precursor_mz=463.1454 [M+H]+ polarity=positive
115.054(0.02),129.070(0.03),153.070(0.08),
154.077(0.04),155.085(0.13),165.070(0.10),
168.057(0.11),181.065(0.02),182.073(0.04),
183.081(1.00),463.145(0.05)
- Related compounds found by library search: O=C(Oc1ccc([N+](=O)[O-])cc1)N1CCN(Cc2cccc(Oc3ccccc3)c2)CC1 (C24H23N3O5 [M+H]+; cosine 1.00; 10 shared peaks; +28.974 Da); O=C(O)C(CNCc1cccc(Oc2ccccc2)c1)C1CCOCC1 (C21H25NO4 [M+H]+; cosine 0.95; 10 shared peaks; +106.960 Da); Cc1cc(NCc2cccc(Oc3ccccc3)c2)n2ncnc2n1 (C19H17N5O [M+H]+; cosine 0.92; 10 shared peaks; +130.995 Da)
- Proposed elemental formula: C21H20F6N2O3
- Product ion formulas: 183.081 C13H11O+; 168.057 C12H8O+; 155.085 C12H11+
- Which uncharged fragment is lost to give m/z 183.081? C8H10F6N2O2
- Equivalents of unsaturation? 10
- What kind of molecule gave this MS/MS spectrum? Benzenoids > Benzene and substituted derivatives > Diphenylethers
- Write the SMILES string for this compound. O=C(OC(C(F)(F)F)C(F)(F)F)N1CCN(Cc2cccc(Oc3ccccc3)c2)CC1
- MS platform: Orbitrap ID-X
- Which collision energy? merged NCE 20/30/60
